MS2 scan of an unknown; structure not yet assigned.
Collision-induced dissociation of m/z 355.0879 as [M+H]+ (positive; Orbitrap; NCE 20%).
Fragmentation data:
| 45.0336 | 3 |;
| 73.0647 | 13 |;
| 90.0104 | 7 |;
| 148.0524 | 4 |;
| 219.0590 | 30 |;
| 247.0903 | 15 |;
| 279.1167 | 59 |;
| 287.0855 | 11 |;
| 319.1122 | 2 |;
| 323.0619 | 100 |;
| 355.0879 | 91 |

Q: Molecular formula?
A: C16H19ClN2O3S
Q: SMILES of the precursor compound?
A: COCCCN(C(=O)CCl)c1nc(-c2ccc(OC)cc2)cs1
